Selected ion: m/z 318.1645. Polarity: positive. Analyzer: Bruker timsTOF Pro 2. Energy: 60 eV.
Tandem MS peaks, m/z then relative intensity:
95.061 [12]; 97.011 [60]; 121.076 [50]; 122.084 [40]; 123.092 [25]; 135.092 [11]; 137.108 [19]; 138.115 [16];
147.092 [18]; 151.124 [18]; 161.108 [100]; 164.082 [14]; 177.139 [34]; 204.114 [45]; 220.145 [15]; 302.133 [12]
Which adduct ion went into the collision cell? [M+H]+. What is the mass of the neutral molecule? 317.1562. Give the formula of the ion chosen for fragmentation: C17H24N3OS+. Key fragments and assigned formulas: 204.114 C11H14N3O+; 161.108 C10H13N2+; 122.084 C7H10N2+; 121.076 C7H9N2+; 97.011 C5H5S+. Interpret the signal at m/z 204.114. C11H14N3O+. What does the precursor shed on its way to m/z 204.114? C6H10S. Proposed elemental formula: C17H23N3OS. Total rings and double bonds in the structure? 8. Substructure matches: amide; thiophene; imidazole. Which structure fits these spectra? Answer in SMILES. CC(C)(C)c1cn2c(n1)CCC(NC(=O)Cc1ccsc1)C2.
